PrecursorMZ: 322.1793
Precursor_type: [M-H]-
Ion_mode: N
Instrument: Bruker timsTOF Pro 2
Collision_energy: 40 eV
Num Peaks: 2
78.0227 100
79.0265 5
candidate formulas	C16H25F4NO (-2.0 ppm), C17H21N7 (+2.3 ppm), C16H25N3O4 (+6.4 ppm), C14H25N7S (-8.2 ppm); 25 CHNOPSFCl formulas within 10 ppm
formula	C17H21N7
groups	tertiary amine; benzene ring; piperidine
name	N-{[(2S,3R)-1-methyl-2-phenylpiperidin-3-yl]methyl}-[1,2,3,4]tetrazolo[1,5-b]pyridazin-6-amine
smiles	CN1CCCC(CNc2ccc3nnnn3n2)C1c1ccccc1
